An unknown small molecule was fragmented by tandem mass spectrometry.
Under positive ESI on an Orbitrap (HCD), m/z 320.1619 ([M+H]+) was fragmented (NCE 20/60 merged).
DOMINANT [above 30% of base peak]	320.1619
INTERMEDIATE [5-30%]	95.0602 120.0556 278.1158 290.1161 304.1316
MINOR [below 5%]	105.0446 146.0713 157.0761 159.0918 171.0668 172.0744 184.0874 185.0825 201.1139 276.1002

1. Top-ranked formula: C17H17N7
2. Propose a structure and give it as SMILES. Nc1ncc(-c2ccnc(Nc3ccncc3)n2)c(CC2CC2)n1
3. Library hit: Pik-iii
